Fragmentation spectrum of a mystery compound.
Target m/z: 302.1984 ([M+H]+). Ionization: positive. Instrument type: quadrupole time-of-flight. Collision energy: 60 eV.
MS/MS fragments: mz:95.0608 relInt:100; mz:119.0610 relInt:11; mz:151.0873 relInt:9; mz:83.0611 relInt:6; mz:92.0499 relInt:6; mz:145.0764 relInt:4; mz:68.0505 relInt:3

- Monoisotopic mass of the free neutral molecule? 301.1903
- Which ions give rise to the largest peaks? 151.0873 C8H11N2O+; 145.0764 C9H9N2+; 119.0610 C7H7N2+; 95.0608 C5H7N2+; 83.0611 C4H7N2+
- Neutral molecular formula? C16H23N5O
- Please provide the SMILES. COCc1nccc(C2CCCN(Cc3cncn3C)C2)n1
